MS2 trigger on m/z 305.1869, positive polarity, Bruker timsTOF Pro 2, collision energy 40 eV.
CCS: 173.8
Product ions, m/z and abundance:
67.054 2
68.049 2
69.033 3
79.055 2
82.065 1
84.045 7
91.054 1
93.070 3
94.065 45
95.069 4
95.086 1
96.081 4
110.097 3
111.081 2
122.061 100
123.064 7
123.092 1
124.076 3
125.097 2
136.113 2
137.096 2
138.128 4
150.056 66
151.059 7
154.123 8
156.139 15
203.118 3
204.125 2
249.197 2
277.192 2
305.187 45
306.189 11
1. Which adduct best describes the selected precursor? [M+H]+
2. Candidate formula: C17H24N2O3
3. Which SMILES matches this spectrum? C1CCCOC12CCCN(C(=O)c1oc(C3CC3)nc1C)C2
